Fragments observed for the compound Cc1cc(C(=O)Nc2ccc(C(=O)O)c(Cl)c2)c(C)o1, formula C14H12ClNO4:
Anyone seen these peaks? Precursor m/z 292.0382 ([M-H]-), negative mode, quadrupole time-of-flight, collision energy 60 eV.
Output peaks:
mass/charge | norm. int.
--- | ---
65.9986 | 0.12
82.0299 | 0.04
88.0192 | 0.05
90.0353 | 1.00
91.0207 | 0.04
92.0140 | 0.25
93.0352 | 0.03
95.0506 | 0.07
105.0222 | 0.04
120.0441 | 0.09
126.0117 | 0.56
134.0253 | 0.15
140.0499 | 0.03
CCS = 167.5
